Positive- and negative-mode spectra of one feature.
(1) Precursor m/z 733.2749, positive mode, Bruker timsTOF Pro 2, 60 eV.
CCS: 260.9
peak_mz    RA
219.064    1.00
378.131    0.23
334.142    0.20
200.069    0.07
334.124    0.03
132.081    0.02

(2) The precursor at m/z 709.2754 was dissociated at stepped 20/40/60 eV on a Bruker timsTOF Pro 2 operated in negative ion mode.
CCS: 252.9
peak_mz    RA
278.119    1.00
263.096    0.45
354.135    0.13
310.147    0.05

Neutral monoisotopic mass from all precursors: 355.1428 from 733.2749 as [2M+Na]+, 355.1413 from 709.2754 as [2M-H]-.
FORMULA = C20H21NO5
FRAGMENTS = from the [2M-H]- precursor, 354.135 C20H20NO5-, 310.147 C19H20NO3-, 278.119 C18H16NO2-
SMILES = C1(C(=O)O)c2ccccc2CCN1C(=O)Cc1c(OC)cccc1OC
